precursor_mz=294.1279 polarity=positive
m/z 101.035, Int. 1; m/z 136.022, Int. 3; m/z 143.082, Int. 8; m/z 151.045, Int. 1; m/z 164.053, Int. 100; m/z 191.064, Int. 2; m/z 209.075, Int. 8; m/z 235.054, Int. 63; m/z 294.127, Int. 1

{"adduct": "[M+H]+", "formula": "C14H19N3O2S", "precursor_ion": "C14H20N3O2S+", "fragments": "235.054 C11H11N2O2S+, 209.075 C10H13N2OS+, 164.053 C9H10NS+, 143.082 C6H11N2O2+", "smiles": "CC(C)NC(=O)NC(=O)CN1CCSc2ccccc21", "instrument": "Bruker timsTOF Pro 2", "collision_energy": "20 eV"}
